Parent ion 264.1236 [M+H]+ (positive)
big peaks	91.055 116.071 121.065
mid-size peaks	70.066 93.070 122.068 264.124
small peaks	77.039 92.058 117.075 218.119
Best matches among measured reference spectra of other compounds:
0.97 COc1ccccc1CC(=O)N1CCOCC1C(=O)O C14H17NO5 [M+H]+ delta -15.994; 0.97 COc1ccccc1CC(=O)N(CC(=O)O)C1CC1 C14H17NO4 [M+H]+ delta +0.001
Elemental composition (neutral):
C14H17NO4
Informative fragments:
91.055 = benzyl/tropylium, 70.066 = pyrrolinium (proline/pyrrolidine immonium)
Inferred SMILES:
COc1ccccc1CC(=O)N1CCCC1C(=O)O
Which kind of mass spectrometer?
Bruker timsTOF Pro 2
Which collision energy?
stepped 20/40/60 eV
Collision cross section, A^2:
156.0
